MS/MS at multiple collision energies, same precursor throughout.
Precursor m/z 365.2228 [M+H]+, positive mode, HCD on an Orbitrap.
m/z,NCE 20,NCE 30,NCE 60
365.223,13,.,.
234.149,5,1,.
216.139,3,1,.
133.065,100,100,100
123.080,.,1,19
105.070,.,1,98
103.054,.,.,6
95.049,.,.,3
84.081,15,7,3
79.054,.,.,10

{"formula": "C23H28N2O2", "smiles": "Cc1cccc(C(=O)NC2(C)CCN(C(=O)c3cccc(C)c3C)C2)c1C"}
